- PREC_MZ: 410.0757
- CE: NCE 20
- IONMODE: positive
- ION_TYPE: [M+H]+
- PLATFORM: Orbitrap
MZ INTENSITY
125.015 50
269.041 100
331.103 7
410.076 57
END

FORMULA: C18H20ClN3O2S2
FRAGMENTS: 269.041 C11H13N2O2S2+, 125.015 C7H6Cl+
DIAGNOSTIC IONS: 125.015 = chlorobenzyl
CLASS: Benzene and substituted derivatives / Halobenzenes
SMILES: Cc1sc(C)c(-c2n[nH]c(C)c2C)c1S(=O)(=O)NCc1ccc(Cl)cc1
NAME: N-[(4-CHLOROPHENYL)METHYL]-4-(3,4-DIMETHYL-1H-PYRAZOL-5-YL)-2,5-DIMETHYLTHIOPHENE-3-SULFONAMIDE
